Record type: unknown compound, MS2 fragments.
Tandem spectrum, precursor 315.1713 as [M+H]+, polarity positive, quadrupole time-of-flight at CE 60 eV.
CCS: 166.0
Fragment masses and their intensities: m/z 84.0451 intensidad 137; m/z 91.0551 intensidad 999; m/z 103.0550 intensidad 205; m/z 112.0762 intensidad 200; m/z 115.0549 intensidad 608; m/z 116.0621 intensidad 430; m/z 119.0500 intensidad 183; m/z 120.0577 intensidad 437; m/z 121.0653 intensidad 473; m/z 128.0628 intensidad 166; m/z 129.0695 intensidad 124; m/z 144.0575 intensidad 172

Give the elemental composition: C18H22N2O3. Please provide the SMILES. c1cc(CCNC(=O)C2CC(=O)N(CC)C2)ccc1OCC#C.
